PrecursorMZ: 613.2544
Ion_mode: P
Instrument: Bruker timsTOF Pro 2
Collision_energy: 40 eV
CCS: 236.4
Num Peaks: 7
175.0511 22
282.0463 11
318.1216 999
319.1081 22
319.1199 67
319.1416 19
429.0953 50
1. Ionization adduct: [2M+Na]+
2. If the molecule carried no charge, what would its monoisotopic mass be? 295.1321
3. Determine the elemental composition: C17H17N3O2
4. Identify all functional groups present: amide; nitrile; benzene ring; pyridine
5. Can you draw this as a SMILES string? Cc1cccc(CNC(=O)Cn2ccc(C)c(C#N)c2=O)c1
6. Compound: 2-(3-cyano-4-methyl-2-oxo-1,2-dihydropyridin-1-yl)-N-[(3-methylphenyl)methyl]acetamide
